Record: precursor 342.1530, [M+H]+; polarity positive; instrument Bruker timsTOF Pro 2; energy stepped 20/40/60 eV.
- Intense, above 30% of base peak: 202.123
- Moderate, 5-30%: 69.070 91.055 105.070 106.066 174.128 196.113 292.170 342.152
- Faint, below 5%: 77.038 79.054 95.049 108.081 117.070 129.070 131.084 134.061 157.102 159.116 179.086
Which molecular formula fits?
C20H23NO2S
Structure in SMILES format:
c1cccc(CS(=O)Cc2cccc(NC(=O)C3CCCC3)c2)c1
